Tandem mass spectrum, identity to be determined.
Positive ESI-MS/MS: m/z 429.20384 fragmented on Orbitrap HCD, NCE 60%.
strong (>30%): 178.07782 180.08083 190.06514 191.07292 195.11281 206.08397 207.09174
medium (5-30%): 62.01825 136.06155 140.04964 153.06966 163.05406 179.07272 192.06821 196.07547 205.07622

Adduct [M+H-H2O]+ -> M = 429.20384 + 17.0033 = 446.2071 Da
85 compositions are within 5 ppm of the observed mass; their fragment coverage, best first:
C24H26N6O3 +1.1 ppm, 99%
C21H27FN6O4 -1.5 ppm, 99%
C12H29F2N10O4P -1.7 ppm, 93%
Fragment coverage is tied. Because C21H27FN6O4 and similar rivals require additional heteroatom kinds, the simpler C24H26N6O3 is chosen (+1.1 ppm; RDBE 15).
Peak-by-peak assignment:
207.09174 C14H11N2+, loss of C10H14N4O2
206.08397 C14H10N2+, loss of C10H15N4O2
205.07622 C14H9N2+, loss of C10H16N4O2
195.11281 C10H15N2O2+, loss of C14H10N4
153.06966 C12H9+, loss of C12H16N6O2
Parts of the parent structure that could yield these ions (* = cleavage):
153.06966 *c1ccc(-c2ccccc2*)cc1
What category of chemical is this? Biphenyls and derivatives
The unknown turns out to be Olmesartan; its formula is C24H26N6O3 and its SMILES is n1c(C(C)(C)O)c(C(=O)O)n(Cc2ccc(-c3ccccc3-c3nn[nH]n3)cc2)c1CCC.
